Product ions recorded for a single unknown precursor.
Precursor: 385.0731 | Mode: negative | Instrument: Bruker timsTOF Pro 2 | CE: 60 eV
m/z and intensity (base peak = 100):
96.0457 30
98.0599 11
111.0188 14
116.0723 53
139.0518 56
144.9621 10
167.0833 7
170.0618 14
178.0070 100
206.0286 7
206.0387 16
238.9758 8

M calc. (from [M-H]-): 385.0731 + 1.0073 = 386.0804 Da
191 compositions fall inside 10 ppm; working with C17H20Cl2N2O4 (+0.9 ppm; RDBE 8).
Peak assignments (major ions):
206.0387 C11H9ClNO-, loss of C6H10ClNO3
178.0070 C9H5ClNO-, loss of C8H14ClNO3
139.0518 C6H7N2O2-, loss of C11H12Cl2O2
116.0723 C5H10NO2-, loss of C12H9Cl2NO2
96.0457 C5H6NO-, loss of C12H13Cl2NO3
Candidate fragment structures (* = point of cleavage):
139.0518 *NC(=O)C1CCCN1C(*)=O
116.0723 *NC(C)CCC(=O)O
The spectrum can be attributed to 4-{[1-(3,5-dichlorobenzoyl)pyrrolidin-2-yl]formamido}pentanoic acid, C17H20Cl2N2O4, CC(CCC(=O)O)NC(=O)C1CCCN1C(=O)c1cc(Cl)cc(Cl)c1.
